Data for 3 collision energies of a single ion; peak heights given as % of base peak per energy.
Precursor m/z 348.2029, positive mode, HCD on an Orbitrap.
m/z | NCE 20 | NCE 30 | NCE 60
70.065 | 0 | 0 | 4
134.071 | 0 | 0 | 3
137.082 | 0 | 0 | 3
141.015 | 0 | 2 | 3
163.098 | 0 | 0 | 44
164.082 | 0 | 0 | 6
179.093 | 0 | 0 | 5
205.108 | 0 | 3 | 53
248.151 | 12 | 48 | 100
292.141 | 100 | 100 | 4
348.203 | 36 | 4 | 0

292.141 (C13H18N5O3+) is most intense at low collision energy but is overtaken by 248.151 (C12H18N5O+) at high collision energy.
adduct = [M+H]+
fragments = 292.141 C13H18N5O3+; 248.151 C12H18N5O+; 205.108 C10H13N4O+; 163.098 C8H11N4+
formula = C17H25N5O3
smiles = CC(C)(C)OC(=O)N1CCN(c2cncc(N3CCCC3=O)n2)CC1
